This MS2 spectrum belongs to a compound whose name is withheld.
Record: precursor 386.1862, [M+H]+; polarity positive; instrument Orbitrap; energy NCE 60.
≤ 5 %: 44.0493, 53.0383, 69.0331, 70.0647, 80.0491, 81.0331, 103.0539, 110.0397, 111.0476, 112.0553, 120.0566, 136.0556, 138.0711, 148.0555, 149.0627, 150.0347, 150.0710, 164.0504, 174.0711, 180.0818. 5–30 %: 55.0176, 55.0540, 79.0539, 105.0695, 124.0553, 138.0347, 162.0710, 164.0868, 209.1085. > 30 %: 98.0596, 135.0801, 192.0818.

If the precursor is [M+H]+, then M = 386.1862 - 1.0073 = 385.1789 Da.
Accurate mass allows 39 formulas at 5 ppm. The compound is C21H24FN3O3 (-3.2 ppm, 11 rings plus double bonds).
Peak-by-peak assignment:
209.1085 C11H14FN2O+, loss of C10H11NO2
192.0818 C11H11FNO+, loss of C10H14N2O2
164.0868 C10H11FN+, loss of C11H14N2O3
135.0801 C9H11O+, loss of C12H14FN3O2
124.0553 C7H7FN+, loss of C14H18N2O3
105.0695 C8H9+, loss of C13H16FN3O3
98.0596 C5H8NO+, loss of C16H17FN2O2
55.0540 C4H7+, loss of C17H18FN3O3
55.0176 C3H3O+, loss of C18H22FN3O2
Annotated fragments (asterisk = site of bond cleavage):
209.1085 *NCC1CC(=O)N(c2ccc(F)cc2)C1
192.0818 *CC1CC(=O)N(c2ccc(F)cc2)C1
135.0801 *CCc1ccc(OC)cc1
124.0553 *CN(*)c1ccc(F)cc1
Output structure COc1ccc(CCNC(=O)NCC2CC(=O)N(c3ccc(F)cc3)C2)cc1, formula C21H24FN3O3.
Mirror-image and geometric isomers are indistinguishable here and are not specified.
